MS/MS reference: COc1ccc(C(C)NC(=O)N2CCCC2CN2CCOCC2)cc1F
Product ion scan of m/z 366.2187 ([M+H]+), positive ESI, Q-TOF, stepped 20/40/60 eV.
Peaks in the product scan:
77.039 <3> (C6H5+)
84.081 <68> (C5H10N+)
103.055 <12> (C8H7+)
105.070 <2> (C8H9+)
109.045 <5> (C7H6F+)
118.042 <2>
121.045 <4> (C8H6F+)
123.061 <3> (C8H8F+)
127.087 <27> (C6H11N2O+)
138.048 <21>
153.072 <100> (C9H10FO+)
171.150 <70> (C9H19N2O+)
197.129 <4>
214.155 <9> (C10H20N3O2+)
279.150 <3> (C15H20FN2O2+)
366.220 <77> (C19H29FN3O3+)
